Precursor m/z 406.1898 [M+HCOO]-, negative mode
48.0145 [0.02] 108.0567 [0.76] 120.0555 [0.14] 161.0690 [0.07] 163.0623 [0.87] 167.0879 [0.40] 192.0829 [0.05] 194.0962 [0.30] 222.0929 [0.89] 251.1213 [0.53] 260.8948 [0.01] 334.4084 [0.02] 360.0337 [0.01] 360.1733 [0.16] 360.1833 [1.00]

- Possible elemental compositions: C13H25ClFN9 (+2.9 ppm), C21H23N5O (+3.7 ppm), C13H24F5N5O (+4.1 ppm), C11H29F2N7S2 (+6.1 ppm); 39 CHNOPSFCl formulas within 10 ppm
- Formula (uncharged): C21H23N5O
- Annotated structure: Cc1cccc(-c2cccc(CNC(=O)NCc3nnc4n3CCC4)c2)c1
- MS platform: Bruker timsTOF Pro 2
- Collision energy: 40 eV
- CCS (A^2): 196.2
